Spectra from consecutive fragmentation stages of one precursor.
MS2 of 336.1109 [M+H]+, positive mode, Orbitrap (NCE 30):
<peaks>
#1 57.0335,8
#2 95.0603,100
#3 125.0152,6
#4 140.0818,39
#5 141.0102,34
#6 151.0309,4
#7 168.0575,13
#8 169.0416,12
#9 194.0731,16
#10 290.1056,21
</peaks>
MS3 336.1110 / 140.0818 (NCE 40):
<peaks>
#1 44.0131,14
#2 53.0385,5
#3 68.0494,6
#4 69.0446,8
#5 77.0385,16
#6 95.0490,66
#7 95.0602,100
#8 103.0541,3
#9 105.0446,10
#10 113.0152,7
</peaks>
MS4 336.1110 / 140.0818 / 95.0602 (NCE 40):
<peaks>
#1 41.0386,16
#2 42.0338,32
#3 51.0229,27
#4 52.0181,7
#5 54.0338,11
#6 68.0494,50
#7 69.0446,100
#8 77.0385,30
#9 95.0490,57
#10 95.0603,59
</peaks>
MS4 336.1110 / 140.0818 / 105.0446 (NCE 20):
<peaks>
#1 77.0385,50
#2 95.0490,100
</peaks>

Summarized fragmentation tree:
C16H19ClN3O3+, minus C10H9ClO2 gives C6H10N3O+, minus CH3NO gives C5H7N2+
C16H19ClN3O3+, minus C10H9ClO2 gives C6H10N3O+, minus H5NO gives C6H5N2+
Q: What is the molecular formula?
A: C16H18ClN3O3
Q: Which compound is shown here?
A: 2-(4-chlorophenyl)-2-[2-(1H-pyrazol-1-yl)propanamido]butanoic acid
Q: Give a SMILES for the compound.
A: C(C)C(NC(=O)C(C)n1cccn1)(C(=O)O)c1ccc(Cl)cc1
